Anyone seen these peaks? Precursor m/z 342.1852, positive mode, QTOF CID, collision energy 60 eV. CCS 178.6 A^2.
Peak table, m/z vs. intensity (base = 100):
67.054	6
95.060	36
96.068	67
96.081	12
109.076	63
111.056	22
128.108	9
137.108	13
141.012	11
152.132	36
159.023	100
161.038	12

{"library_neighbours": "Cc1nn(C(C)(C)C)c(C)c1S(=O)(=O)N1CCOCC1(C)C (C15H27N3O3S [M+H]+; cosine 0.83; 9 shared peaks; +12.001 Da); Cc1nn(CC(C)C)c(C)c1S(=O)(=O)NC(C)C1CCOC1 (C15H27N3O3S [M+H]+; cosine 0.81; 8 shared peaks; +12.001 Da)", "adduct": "[M+H]+", "formula": "C16H27N3O3S", "precursor_ion": "C16H28N3O3S+", "groups": "sulfonamide; morpholine; pyrazole", "smiles": "C1COCC2(CCC2)N1S(=O)(=O)c1c(C)nn(CC(C)C)c1C"}
